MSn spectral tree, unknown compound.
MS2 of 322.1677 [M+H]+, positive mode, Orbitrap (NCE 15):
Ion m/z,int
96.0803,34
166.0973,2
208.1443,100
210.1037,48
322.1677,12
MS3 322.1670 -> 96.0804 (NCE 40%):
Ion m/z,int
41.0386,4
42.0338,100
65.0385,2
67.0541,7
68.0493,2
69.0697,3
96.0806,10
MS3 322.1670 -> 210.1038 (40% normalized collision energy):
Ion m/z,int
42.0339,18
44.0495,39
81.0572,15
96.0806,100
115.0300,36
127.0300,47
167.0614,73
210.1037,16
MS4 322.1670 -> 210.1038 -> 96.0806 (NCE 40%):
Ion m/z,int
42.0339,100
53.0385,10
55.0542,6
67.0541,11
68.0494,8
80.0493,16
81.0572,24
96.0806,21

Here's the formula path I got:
C15H21FN5O2+ -(C9H11FN4O2)-> C6H10N+
C15H21FN5O2+ -(C5H8N2O)-> C10H13FN3O+ -(C4H3FN2O)-> C6H10N+
- Chemical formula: C15H20FN5O2
- Give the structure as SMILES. CC(C)c1noc(CN2CCC(Oc3ncc(F)cn3)CC2)n1
